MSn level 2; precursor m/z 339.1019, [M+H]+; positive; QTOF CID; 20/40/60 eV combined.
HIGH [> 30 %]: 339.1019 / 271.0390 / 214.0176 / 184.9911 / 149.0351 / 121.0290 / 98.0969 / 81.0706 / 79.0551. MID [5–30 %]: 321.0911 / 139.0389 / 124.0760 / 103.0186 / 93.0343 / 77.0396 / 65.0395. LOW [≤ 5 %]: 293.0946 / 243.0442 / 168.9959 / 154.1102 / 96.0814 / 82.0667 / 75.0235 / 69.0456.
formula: C15H18N2O5S
fragments: 214.0176 C8H8NO4S+; 121.0290 C7H5O2+; 81.0706 C6H9+
rdbe: 8
groups: carboxylic acid; amide; sulfonamide; benzene ring
smiles: CC1=CCCN(C(=O)CNS(=O)(=O)c2ccc(C(=O)O)cc2)C1
